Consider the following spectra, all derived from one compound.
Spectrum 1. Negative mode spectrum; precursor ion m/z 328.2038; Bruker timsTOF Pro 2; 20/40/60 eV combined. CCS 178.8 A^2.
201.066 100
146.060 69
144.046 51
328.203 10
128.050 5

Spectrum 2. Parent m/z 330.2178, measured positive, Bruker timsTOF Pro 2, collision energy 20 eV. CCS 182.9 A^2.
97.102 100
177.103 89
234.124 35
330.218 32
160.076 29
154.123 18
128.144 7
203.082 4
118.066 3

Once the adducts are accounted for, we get 329.2111 from 328.2038 as [M-H]-; 329.2105 from 330.2178 as [M+H]+.
1. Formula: C19H27N3O2
2. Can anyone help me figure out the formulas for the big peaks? from the [M+H]+ precursor, 234.124 C12H16N3O2+, 177.103 C10H13N2O+, 160.076 C10H10NO+, 154.123 C9H16NO+, 97.102 C7H13+
3. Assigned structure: CN(C(=O)NCC1CC(=O)Nc2ccccc21)C1CCCCCC1
